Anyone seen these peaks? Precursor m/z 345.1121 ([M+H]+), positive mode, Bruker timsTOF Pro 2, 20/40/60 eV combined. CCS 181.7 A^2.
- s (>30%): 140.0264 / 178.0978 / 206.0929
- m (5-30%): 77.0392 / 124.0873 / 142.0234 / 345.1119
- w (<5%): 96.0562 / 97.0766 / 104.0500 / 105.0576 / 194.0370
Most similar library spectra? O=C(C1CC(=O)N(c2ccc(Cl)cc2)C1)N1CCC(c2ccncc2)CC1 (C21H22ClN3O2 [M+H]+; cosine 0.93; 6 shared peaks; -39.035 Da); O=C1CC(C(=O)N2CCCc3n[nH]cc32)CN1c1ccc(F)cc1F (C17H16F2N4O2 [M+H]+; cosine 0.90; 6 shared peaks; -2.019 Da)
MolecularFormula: C17H17ClN4O2
Key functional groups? amide, lactam, benzene ring, pyrazole, aryl chloride
Structure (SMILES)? O=C1CC(C(=O)N2CCCc3n[nH]cc32)CN1c1ccccc1Cl
Give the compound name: 1-(2-chlorophenyl)-4-{2H,4H,5H,6H,7H-pyrazolo[4,3-b]pyridine-4-carbonyl}pyrrolidin-2-one
